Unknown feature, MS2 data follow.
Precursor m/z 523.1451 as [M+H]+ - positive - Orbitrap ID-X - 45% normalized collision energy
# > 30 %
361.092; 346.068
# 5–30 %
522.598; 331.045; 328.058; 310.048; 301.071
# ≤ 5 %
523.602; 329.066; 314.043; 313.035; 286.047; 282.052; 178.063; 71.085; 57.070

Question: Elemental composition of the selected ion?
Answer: C24H27O13+
Question: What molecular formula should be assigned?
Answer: C24H26O13
Question: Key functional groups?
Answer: phenol, alcohol, methoxy, glycoside, benzene ring
Question: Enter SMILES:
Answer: COc1cc(OC)c(-c2coc3cc(OC4OC(CO)C(O)C(O)C4O)c(OC)c(O)c3c2=O)cc1O
